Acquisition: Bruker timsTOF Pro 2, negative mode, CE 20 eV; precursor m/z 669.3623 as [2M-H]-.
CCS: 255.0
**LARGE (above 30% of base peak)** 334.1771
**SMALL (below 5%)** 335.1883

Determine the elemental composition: C17H25N3O4
